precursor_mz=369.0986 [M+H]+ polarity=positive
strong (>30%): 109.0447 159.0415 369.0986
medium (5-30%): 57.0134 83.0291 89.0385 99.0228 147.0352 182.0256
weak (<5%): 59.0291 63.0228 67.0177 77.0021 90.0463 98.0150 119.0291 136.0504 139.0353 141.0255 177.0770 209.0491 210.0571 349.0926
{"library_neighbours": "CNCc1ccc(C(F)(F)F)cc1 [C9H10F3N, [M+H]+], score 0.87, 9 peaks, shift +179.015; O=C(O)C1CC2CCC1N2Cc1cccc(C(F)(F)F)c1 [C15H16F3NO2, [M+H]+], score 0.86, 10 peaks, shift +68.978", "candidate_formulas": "C16H15F3N4OS (-1.5 ppm), C19H14F2N4S (+1.6 ppm), C11H24ClF2N2O3PS (+3.1 ppm), C19H17N2O4P (-3.5 ppm), C12H18ClF5N2O3 (-3.5 ppm); 71 CHNOPSFCl formulas within 5 ppm", "formula": "C16H15F3N4OS", "fragments": "177.0770 C8H9N4O+; 159.0415 C8H6F3+; 139.0353 C8H5F2+; 109.0447 C7H6F+; 89.0385 C7H5+", "smiles": "CCCc1cc(=O)nc2[nH]nc(SCc3cccc(C(F)(F)F)c3)n12", "instrument": "Orbitrap ID-X, MSn scans merged into one pseudo-MS2", "collision_energy": "stepped or merged NCE 20/40/45/60"}
